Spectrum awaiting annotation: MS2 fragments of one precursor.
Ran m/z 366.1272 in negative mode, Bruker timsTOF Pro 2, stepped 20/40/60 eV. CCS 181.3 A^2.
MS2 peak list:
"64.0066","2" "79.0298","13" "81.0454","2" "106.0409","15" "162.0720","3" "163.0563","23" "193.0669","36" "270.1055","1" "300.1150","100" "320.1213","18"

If [M+HCOO]- is correct, the neutral compound is 366.1272 - 44.9982 = 321.1290 Da.
Accurate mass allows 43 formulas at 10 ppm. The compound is C16H17F2N3O2 (+0.4 ppm, 9 rings plus double bonds).
Major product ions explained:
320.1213 C16H16F2N3O2-, loss of formic acid from the adduct (CH2O2)
300.1150 C16H15FN3O2-, loss of CH3FO2
163.0563 C10H8FO-, loss of C7H10FN3O3
106.0409 C5H4N3-, loss of C12H14F2O4
79.0298 C4H3N2-, loss of C13H15F2NO4
Product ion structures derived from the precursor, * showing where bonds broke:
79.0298 *c1cnn(C)c1
Our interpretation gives N-[4-(2,4-difluorophenyl)oxan-4-yl]-1-methyl-1H-pyrazole-4-carboxamide (C16H17F2N3O2): Cn1cc(C(=O)NC2(c3ccc(F)cc3F)CCOCC2)cn1
